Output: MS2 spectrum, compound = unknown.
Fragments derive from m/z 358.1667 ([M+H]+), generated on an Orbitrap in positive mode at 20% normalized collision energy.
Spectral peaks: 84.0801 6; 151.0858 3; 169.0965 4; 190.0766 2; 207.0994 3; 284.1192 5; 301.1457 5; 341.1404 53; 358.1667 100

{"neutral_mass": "357.1601", "precursor_ion": "C18H21FN5O2+", "fragments": "341.1404 C18H18FN4O2+; 284.1192 C16H15FN3O+; 84.0801 C5H10N+", "neutral_losses": "H3N (ammonia) to 341.1404", "diagnostic_ions": "84.0801 = tetrahydropyridinium (piperidine type)", "formula": "C18H20FN5O2", "rdbe": "11", "class": "Benzenoids > Benzene and substituted derivatives > Benzonitriles", "smiles": "Cn1c(=O)cc(N2CCCC(N)C2)n(Cc2cc(F)ccc2C#N)c1=O", "name": "Trelagliptin"}
